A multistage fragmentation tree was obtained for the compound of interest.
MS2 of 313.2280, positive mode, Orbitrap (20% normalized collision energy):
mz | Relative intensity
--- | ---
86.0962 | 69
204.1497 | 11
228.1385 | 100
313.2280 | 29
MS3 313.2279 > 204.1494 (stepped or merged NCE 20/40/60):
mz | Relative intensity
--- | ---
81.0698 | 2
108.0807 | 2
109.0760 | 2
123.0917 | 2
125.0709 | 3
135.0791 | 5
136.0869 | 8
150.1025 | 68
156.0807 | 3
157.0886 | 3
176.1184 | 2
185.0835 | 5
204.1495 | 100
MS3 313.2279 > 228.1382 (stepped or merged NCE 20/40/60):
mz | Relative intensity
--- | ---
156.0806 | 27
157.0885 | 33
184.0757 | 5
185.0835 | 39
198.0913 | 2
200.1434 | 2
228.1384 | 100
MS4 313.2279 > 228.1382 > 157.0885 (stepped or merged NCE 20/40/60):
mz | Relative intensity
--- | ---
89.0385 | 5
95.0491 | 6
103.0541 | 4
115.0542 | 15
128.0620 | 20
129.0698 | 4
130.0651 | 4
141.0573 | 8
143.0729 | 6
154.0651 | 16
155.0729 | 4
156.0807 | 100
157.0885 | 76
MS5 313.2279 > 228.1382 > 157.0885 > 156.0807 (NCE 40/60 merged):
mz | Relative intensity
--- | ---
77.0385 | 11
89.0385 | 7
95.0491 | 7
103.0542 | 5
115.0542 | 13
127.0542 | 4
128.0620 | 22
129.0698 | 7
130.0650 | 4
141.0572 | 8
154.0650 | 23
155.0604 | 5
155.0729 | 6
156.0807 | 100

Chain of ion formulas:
C20H29N2O+ -(C5H11N)-> C15H18NO+ -(C4H7O)-> C11H11N+ -(H)-> C11H10N+
- Precursor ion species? [M+H]+
- Which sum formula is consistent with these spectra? C20H28N2O
- Resolved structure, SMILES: C1CCCCN1Cc1c(C)[nH]c2ccc(CCCC)cc2c1=O
